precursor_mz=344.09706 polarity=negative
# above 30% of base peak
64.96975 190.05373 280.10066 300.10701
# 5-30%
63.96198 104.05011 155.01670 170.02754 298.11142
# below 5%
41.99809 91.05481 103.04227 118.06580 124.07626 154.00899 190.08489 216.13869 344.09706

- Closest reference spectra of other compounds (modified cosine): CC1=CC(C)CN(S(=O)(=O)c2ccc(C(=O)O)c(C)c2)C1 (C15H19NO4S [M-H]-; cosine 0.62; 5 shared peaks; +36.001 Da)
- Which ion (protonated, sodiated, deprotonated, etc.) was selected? [M-H]-
- Formula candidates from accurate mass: C15H20FNO5S (-0.8 ppm), C16H13F2N5O2 (+1.8 ppm), C16H21F2NOS2 (+3.1 ppm), C10H15F4N5O4 (-4.9 ppm); 37 CHNOPSFCl formulas within 5 ppm
- Top-ranked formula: C15H20FNO5S
- What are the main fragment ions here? 300.10701 C14H19FNO3S-; 280.10066 C14H18NO3S-; 190.05373 C7H12NO3S-; 170.02754 C7H8NO2S-; 155.01670 C7H7O2S-; 64.96975 HO2S-; 63.96198 O2S-
- Which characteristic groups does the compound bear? carboxylic acid; sulfonamide; benzene ring; aryl fluoride
- Tentative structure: Cc1cc(C(=O)O)c(F)c(S(=O)(=O)NCC2CCOCC2C)c1
- Instrument: Orbitrap ID-X
- Collision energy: merged NCE 15/20/60
